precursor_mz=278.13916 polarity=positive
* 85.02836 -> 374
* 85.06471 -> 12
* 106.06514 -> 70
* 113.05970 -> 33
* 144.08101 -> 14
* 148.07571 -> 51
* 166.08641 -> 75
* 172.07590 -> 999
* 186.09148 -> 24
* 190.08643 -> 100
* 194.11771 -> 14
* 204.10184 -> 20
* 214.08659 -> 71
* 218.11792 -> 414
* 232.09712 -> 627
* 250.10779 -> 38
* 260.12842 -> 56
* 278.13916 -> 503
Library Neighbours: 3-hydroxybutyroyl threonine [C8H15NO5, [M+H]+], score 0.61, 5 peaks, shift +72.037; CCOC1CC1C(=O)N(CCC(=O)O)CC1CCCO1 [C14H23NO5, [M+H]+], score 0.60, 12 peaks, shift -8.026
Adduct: [M+H]+
Candidate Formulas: C15H19NO4 (+1.7 ppm), C13H21F2NOS (+2.5 ppm), C8H16F5N5 (-2.5 ppm), C16H15N5 (-3.1 ppm); 7 CHNOPSFCl formulas within 5 ppm
Formula: C15H19NO4
Smiles: CCOC1CC1C(=O)Nc1ccc(CCC(=O)O)cc1
Instrument: Orbitrap ID-X
Collision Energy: NCE 15%
